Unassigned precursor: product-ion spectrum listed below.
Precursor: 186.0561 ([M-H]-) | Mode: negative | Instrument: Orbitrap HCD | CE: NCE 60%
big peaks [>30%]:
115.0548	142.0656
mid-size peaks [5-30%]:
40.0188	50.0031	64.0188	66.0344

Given [M-H]-, one obtains M = 186.0561 + 1.0073 = 187.0634 Da.
Entry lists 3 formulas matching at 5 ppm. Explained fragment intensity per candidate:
C11H9NO2 +0.3 ppm, 100%
C6H12F3NS -4.7 ppm, 6%
C6H10ClN5 +4.8 ppm, 17%
C6H10ClN5 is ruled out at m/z 142.0656, a fragment that C11H9NO2 explains as C10H8N-.
best_formula=C11H9NO2 ppm_error=+0.3 rdbe=8
MS2 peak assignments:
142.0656 C10H8N-, loss of carbon dioxide (CO2)
66.0344 C4H4N-, loss of C7H4O2
64.0188 C4H2N-, loss of C7H6O2
Correct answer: O=C(O)c1[nH]ccc1-c1ccccc1 with formula C11H9NO2
